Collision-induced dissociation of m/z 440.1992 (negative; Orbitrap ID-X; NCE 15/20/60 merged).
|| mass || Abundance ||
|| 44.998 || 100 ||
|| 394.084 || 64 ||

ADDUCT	[M+HCOO]-
NEUTRAL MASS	395.2009
CANDIDATE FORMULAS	C23H26FN3O2 (+0.2 ppm), C16H26FN9S (-1.5 ppm), C13H27F2N9OS (-4.4 ppm); 34 CHNOPSFCl formulas within 5 ppm
FORMULA	C23H26FN3O2
PRECURSOR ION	C24H27FN3O4-
SMILES	O=C(NCCN1CCCCC1)c1ccc2c(c1)N(C(=O)c1ccc(F)cc1)CC2
